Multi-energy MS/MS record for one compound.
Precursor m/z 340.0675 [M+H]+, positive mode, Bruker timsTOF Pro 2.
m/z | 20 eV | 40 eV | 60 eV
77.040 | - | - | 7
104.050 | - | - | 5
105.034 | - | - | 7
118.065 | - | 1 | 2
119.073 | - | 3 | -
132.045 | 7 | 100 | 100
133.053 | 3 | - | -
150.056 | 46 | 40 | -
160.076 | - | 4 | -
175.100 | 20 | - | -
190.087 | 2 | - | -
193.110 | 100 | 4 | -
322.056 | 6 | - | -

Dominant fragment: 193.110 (C11H15NO2+) at low energy, 132.045 (C8H6NO+) at high energy.
{"fragments": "193.110 C11H15NO2+; 175.100 C11H13NO+; 150.056 C8H8NO2+; 132.045 C8H6NO+", "formula": "C15H17NO4S2", "smiles": "CCCCN(c1ccccc1C(=O)O)S(=O)(=O)c1ccsc1", "name": "2-(N-butylthiophene-3-sulfonamido)benzoic acid"}
